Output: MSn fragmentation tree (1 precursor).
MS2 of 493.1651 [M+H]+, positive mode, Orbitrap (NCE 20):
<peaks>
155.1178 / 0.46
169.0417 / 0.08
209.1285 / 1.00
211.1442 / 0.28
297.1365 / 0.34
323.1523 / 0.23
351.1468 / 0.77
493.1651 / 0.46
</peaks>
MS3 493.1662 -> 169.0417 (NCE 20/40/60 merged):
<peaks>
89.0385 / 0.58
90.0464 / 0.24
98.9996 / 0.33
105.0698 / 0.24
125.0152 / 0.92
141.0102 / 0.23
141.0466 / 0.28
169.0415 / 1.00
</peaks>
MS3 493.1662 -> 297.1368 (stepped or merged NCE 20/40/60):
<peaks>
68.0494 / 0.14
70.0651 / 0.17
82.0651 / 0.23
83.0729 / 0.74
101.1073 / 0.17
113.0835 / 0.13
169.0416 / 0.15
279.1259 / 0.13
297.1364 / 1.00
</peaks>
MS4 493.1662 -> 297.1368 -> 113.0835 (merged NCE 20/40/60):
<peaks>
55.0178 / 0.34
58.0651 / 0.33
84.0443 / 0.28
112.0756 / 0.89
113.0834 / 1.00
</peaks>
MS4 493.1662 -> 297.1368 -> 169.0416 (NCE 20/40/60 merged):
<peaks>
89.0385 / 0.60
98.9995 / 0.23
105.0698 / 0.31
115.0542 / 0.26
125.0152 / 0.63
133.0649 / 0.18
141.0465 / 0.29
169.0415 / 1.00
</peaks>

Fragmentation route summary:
C25H31Cl2N2O4+ -(C16H21ClN2O3)-> C9H10ClO+
C25H31Cl2N2O4+ -(C10H9ClO2)-> C15H22ClN2O2+ -(C9H11ClNO)-> C6H11NO+
C25H31Cl2N2O4+ -(C10H9ClO2)-> C15H22ClN2O2+ -(C6H12N2O)-> C9H10ClO+
{"formula": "C25H30Cl2N2O4", "smiles": "Cc1cc(Cl)ccc1OC(C)C(=O)N1CCCN(C(=O)C(C)Oc2ccc(Cl)cc2C)CC1", "name": "1,4-bis[2-(4-chloro-2-methylphenoxy)propanoyl]-1,4-diazepane"}
